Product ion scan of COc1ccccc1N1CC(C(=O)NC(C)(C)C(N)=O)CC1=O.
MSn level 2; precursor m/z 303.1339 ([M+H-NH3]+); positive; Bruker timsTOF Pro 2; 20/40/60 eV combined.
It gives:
strong (>30%): 120.0446 [C7H6NO+] 121.0525 [C7H7NO+] 136.0761 [C8H10NO+] 275.1387 [C15H19N2O3+]
medium (5-30%): 130.0657 [C9H8N+] 146.0597 [C9H8NO+] 147.0673 162.0917 [C10H12NO+] 190.0871 [C11H12NO2+]
weak (<5%): 93.0569 [C6H7N+] 110.0713 [C7H10O+] 131.0739 [C9H9N+] 162.0552 [C9H8NO2+] 195.0934 [C13H11N2+] 218.0806 [C12H12NO3+]
Collision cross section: 167.6
